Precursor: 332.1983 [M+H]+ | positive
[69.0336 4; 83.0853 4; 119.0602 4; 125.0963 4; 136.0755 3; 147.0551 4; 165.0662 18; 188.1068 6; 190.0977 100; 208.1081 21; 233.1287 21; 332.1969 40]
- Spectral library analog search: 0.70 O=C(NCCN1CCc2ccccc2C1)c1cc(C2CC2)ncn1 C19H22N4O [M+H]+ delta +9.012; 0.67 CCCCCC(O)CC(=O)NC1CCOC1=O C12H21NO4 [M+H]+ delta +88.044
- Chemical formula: C18H25N3O3
- double_bond_equivalents: 8
- Structure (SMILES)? CC(C)(C)C1CC1C(=O)N1CCN(c2ccc(C(=O)O)cn2)CC1
- Instrument: Bruker timsTOF Pro 2
- Collision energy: 20/40/60 eV combined
- CCS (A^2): 260.7
